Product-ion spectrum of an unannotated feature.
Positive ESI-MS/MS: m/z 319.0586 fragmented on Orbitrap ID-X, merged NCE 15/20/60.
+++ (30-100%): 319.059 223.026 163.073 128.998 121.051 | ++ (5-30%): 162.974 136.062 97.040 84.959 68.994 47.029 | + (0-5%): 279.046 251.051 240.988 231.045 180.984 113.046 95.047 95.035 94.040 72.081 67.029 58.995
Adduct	[M+H]+
Formula	C10H9F3N6OS
Smiles	CC(SC(F)(F)F)C(=O)Nc1ncnn1-c1ncccn1
